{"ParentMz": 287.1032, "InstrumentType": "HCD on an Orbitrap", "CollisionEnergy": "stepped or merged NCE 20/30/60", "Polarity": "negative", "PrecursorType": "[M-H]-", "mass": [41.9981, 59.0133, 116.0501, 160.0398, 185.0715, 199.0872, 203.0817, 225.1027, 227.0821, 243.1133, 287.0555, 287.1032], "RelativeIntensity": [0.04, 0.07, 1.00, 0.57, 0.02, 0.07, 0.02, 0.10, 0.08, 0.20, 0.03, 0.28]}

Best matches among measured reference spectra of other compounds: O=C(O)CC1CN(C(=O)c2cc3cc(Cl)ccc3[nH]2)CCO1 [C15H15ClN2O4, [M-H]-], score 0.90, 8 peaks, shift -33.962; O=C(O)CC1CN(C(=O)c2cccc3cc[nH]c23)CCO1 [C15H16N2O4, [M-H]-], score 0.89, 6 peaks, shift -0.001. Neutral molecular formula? C15H16N2O4. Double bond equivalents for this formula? 9. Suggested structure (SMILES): O=C(O)CC1CN(C(=O)c2cc3ccccc3[nH]2)CCO1.
